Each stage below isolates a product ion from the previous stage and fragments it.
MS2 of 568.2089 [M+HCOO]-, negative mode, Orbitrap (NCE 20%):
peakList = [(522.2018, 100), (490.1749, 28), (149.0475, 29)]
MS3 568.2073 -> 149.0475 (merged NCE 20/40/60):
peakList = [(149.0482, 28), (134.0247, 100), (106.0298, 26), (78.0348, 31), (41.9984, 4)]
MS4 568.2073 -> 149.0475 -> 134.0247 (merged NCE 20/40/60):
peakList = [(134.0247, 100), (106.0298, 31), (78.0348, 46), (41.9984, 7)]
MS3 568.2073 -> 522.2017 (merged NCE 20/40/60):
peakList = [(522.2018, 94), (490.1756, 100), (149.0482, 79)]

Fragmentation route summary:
C32H30N3O7- -(C24H23N2O5)-> C8H7NO2- -(CH3)-> C7H4NO2-
C32H30N3O7- -(CH2O2)-> C31H28N3O5-
formula: C31H29N3O5
class: Organoheterocyclic compounds > Diazanaphthalenes > Benzodiazines
smiles: COc1ccc(C2Nc3cccc(O)c3C(=O)N2Cc2ccccc2)cc1COc1ccc(NC(C)=O)cc1
